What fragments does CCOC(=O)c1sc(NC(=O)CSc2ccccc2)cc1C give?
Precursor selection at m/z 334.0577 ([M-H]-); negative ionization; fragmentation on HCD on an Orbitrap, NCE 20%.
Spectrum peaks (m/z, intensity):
peak_mz = [109.0112, 138.0012, 169.0320, 184.0428, 201.0041, 215.0197, 260.0741, 334.0566]
rel_int = [2, 3, 4, 4, 10, 3, 6, 100]
ion = ["C6H5S-", "C6H4NOS-", "C8H9O2S-", "C8H10NO2S-", "", "", "", "C16H16NO3S2-"]
